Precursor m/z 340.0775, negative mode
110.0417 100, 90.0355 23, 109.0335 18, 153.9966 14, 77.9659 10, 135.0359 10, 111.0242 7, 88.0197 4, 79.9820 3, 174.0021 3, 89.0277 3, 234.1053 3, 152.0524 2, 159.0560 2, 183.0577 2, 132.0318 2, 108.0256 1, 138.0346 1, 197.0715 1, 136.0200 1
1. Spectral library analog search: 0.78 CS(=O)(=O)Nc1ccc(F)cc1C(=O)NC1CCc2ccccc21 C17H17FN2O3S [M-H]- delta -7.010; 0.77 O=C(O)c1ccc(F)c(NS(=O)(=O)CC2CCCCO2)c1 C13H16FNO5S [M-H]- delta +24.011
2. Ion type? [M-H]-
3. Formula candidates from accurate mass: C14H16FN3O4S (+0.6 ppm), C10H15N9OS2 (+2.0 ppm), C12H18F2NO6P (+2.3 ppm), C14H19N3O3S2 (-5.9 ppm), C11H20NO9P (-8.2 ppm); 83 CHNOPSFCl formulas within 10 ppm
4. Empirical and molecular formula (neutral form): C14H16FN3O4S
5. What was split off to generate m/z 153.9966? C8H11FN2O2
6. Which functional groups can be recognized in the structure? amide, lactam, sulfonamide, benzene ring, pyrrolidine, aryl fluoride
7. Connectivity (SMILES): NS(=O)(=O)c1ccc(C(=O)N2C3CCC2CC(=O)NC3)c(F)c1
8. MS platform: Bruker timsTOF Pro 2
9. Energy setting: 60 eV
10. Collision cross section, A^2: 181.3
